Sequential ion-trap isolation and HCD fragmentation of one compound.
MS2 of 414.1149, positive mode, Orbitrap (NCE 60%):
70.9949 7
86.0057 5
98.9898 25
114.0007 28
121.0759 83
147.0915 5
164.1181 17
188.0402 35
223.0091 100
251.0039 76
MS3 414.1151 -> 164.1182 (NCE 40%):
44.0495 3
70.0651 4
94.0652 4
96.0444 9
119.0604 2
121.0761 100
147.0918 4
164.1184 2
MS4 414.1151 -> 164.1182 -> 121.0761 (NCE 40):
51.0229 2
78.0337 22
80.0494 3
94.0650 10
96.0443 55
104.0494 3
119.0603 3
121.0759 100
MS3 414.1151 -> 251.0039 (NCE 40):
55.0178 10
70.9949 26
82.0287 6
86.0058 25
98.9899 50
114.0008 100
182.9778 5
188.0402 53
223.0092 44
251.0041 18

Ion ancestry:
C20H21ClN5OS+ -(C11H7ClN2OS)-> C9H14N3+ -(C2H5N)-> C7H9N2+
C20H21ClN5OS+ -(C9H13N3)-> C11H8ClN2OS+
What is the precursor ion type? [M+H]+
What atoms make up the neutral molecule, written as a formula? C20H20ClN5OS
What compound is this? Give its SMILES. c1ccc(Cl)cc1Nc1nc(CC(=O)N2CCN(c3ccccn3)CC2)cs1
